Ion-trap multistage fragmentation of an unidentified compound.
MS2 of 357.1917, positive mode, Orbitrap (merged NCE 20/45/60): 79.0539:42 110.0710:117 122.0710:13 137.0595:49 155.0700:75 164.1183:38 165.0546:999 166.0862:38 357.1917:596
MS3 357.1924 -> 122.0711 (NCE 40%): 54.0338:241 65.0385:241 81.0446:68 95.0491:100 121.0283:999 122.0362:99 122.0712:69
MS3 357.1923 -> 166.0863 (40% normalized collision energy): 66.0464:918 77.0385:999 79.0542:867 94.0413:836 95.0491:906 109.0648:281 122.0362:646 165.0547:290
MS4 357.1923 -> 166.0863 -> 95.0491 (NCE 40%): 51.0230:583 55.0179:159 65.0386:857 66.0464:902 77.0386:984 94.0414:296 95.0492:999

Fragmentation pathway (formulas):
C19H25N4O3+ -(C13H17NO3)-> C6H8N3+
C19H25N4O3+ -(C10H13N3O)-> C9H12NO2+ -(C3H5NO)-> C6H7O+
ADDUCT	[M+H]+
FORMULA	C19H24N4O3
SMILES	C1CC(Nc2ccnc(C)n2)CCN1C(=O)c1ccc(OC)c(OC)c1
